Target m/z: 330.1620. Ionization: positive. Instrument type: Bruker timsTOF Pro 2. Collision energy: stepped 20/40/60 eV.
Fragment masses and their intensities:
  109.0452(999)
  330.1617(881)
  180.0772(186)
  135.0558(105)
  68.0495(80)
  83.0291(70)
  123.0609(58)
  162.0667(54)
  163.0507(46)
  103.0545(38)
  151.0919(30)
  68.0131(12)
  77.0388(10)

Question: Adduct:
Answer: [M+H]+
Question: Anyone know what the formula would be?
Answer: C18H20FN3O2
Question: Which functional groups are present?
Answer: amide; benzene ring; pyrimidine; aryl fluoride
Question: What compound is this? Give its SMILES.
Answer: CC(C)(CNC(=O)c1cc(=O)[nH]c(C2CC2)n1)c1ccccc1F
Question: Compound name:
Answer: 2-cyclopropyl-N-[2-(2-fluorophenyl)-2-methylpropyl]-6-oxo-1,6-dihydropyrimidine-4-carboxamide
